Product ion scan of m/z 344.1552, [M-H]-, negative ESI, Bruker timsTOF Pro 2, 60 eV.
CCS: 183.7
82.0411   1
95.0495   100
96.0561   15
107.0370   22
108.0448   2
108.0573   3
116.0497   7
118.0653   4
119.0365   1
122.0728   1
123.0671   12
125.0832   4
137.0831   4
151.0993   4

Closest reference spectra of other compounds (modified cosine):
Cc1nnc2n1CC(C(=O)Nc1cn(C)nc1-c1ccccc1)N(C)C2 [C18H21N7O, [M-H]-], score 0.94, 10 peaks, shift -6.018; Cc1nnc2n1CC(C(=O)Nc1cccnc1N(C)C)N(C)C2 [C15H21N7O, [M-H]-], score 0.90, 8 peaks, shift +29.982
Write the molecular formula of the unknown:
C17H23N5OS
Peak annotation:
151.0993 C7H11N4-, 137.0831 C6H9N4-, 123.0671 C5H7N4-, 116.0497 C8H6N-, 107.0370 C4H3N4-
What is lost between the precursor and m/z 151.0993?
C10H11NOS
Notes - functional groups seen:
amide, tertiary amine, thioether, benzene ring
Canonical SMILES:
CSCCc1ccccc1NC(=O)C1Cn2c(C)nnc2CN1C
